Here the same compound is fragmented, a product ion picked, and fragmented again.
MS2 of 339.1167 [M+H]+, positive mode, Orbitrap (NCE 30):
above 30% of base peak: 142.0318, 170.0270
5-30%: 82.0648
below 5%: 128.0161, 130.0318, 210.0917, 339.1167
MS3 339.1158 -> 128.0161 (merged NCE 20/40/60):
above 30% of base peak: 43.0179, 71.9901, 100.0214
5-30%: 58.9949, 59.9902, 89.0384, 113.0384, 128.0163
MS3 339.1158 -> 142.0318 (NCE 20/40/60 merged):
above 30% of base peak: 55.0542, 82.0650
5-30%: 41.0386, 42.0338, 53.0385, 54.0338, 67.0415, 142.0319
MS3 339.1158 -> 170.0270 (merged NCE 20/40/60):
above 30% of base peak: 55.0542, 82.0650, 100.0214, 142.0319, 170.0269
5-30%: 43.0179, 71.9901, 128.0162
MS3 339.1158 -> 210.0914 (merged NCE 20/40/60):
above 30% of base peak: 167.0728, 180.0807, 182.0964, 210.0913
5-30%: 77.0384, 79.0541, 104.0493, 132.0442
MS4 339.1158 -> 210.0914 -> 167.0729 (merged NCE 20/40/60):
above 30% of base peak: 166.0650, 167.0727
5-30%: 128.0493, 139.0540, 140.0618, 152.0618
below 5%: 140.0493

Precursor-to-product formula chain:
C19H19N2O2S+ -(C14H13NO)-> C5H6NOS+
C19H19N2O2S+ -(C13H11NO)-> C6H8NOS+
C19H19N2O2S+ -(C12H11N)-> C7H8NO2S+
C19H19N2O2S+ -(C5H7NOS)-> C14H12NO+ -(C2H3O)-> C12H9N+
Q: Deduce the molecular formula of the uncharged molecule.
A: C19H18N2O2S
Q: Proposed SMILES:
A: Cc1nc(SCC(=O)N(c2ccccc2)c2ccccc2)oc1C
Q: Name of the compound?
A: 2-[(4,5-dimethyl-1,3-oxazol-2-yl)sulfanyl]-N,N-diphenylacetamide
